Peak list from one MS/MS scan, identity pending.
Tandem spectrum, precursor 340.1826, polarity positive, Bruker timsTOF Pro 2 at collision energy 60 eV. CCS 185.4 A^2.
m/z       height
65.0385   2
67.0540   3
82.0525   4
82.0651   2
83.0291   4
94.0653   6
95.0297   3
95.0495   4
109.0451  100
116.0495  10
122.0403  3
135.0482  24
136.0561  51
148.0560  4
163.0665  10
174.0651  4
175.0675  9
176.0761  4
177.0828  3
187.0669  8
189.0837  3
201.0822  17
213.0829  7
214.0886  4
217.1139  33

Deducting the [M+H]+ adduct from the precursor gives 340.1826 - 1.0073 = 339.1753 Da.
formula_candidates=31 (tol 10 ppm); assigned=C20H22FN3O; error=+1.9 ppm; rdbe=11
Can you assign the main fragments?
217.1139 C13H14FN2+, loss of C7H9NO
213.0829 C13H10FN2+, loss of C7H13NO
201.0822 C12H10FN2+, loss of C8H13NO
187.0669 C11H8FN2+, loss of C9H15NO
175.0675 C10H8FN2+, loss of C10H15NO
163.0665 C9H8FN2+, loss of C11H15NO
116.0495 C8H6N+, loss of C12H17FN2O
109.0451 C7H6F+, loss of C13H17N3O; fluorobenzyl
94.0653 C6H8N+, loss of C14H15FN2O
Fragment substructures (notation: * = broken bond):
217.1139 *C(c1nccn1-c1ccc(F)cc1)C(*)(C)C
213.0829 *C(c1nccn1-c1ccc(F)cc1)C(*)(C)C
175.0675 *C(*)c1nccn1-c1ccc(F)cc1
163.0665 *c1nccn1-c1ccc(F)cc1
Record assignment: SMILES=C1(C)(C)CN(C(=O)C#CC(C)C)C1c1nccn1-c1ccc(F)cc1; formula=C20H22FN3O
Stereo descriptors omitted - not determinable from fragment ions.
